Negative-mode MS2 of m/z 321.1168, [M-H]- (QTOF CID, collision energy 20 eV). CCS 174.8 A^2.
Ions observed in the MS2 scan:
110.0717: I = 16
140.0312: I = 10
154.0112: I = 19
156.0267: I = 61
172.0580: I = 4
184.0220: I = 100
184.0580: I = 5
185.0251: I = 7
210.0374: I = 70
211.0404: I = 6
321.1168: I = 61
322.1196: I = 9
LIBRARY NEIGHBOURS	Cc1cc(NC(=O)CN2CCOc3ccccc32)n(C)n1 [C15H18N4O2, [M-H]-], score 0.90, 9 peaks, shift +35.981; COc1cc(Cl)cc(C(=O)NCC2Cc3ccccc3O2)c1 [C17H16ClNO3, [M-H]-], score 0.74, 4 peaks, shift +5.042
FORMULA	C15H16F2N4O2
GROUPS	amide; aniline nitrogen; benzene ring; pyrazole; aryl fluoride
SMILES	Cc1cc(NC(=O)CN2CCOc3cc(F)c(F)cc32)n(C)n1
NAME	2-(6,7-difluoro-3,4-dihydro-2H-1,4-benzoxazin-4-yl)-N-(1,3-dimethyl-1H-pyrazol-5-yl)acetamide
